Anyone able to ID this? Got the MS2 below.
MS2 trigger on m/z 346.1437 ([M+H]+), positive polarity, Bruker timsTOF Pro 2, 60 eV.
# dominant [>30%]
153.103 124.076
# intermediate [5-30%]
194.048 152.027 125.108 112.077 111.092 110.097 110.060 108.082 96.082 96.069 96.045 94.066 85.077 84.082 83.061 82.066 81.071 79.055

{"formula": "C17H20ClN5O", "groups": "lactam, tertiary amine, benzene ring, piperidine, aryl chloride", "smiles": "Cn1c(CN2CCCC3C(=O)NCC32)nnc1-c1ccc(Cl)cc1"}
